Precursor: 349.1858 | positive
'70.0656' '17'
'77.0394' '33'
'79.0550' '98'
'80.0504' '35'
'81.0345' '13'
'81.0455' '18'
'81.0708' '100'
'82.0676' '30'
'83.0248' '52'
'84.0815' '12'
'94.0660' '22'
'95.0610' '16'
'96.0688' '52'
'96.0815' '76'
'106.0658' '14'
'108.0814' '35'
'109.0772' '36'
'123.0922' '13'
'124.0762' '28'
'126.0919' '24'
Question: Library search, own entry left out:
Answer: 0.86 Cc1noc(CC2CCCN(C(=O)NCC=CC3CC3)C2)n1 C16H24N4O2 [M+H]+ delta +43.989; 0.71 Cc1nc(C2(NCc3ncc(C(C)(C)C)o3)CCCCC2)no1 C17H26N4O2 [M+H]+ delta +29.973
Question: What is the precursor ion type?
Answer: [M+H]+
Question: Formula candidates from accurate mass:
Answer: C10H21FN10O3 (+0.9 ppm), C15H23F3N4O2 (+3.5 ppm), C13H28N6OS2 (+5.5 ppm); 40 CHNOPSFCl formulas within 10 ppm
Question: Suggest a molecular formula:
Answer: C15H23F3N4O2
Question: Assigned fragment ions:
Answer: 126.0919 C7H12NO+; 124.0762 C7H10NO+; 123.0922 C7H11N2+; 96.0815 C6H10N+; 96.0688 C5H8N2+; 84.0815 C5H10N+; 81.0708 C6H9+; 70.0656 C4H8N+
Question: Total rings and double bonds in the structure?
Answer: 5
Question: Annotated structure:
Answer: Cc1noc(CC2CCCN(C(=O)NC(C(C)C)C(F)(F)F)C2)n1
Question: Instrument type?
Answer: Bruker timsTOF Pro 2
Question: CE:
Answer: 60 eV
Question: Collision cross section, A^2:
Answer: 176.7
